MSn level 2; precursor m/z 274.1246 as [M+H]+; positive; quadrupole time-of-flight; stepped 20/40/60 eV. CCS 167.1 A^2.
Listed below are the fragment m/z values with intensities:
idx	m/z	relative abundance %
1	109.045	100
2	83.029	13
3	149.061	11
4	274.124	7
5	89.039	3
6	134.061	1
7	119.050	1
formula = C16H16FNO2
name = N-[(4-fluorophenyl)methyl]-3-(methoxymethyl)benzamide
smiles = Fc1ccc(CNC(=O)c2cccc(COC)c2)cc1
